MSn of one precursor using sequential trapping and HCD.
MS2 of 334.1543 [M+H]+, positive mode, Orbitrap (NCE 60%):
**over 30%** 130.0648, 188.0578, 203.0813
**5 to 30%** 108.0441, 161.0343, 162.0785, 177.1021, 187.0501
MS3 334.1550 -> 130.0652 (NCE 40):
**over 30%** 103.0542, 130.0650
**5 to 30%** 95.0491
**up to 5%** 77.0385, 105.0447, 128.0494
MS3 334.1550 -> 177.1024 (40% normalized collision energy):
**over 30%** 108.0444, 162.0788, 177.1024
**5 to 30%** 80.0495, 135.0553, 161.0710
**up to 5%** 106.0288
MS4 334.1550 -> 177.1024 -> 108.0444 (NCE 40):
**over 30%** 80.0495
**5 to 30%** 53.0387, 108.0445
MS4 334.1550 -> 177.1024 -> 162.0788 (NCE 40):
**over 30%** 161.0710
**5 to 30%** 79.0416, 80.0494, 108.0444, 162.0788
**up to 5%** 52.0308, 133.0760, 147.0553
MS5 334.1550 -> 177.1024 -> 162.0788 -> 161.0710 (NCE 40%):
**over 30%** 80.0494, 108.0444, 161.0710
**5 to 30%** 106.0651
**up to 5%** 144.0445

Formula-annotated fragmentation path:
C20H20N3O2+ -(C11H12N2O2)-> C9H8N+
C20H20N3O2+ -(C10H7NO)-> C10H13N2O+ -(CH3)-> C9H10N2O+ -(H)-> C9H9N2O+
Q: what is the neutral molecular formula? C20H19N3O2. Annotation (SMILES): CC(C)c1nc2cc(NC(=O)Cc3c[nH]c4ccccc34)ccc2o1.
